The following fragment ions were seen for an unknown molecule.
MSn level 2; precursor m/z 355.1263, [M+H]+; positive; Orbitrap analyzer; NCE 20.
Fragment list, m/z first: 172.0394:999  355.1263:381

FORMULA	C17H17F3N2O3
SMILES	o1cncc1-c1ccc(C(=O)N2CCCC(O)(C(F)(F)F)CC2)cc1
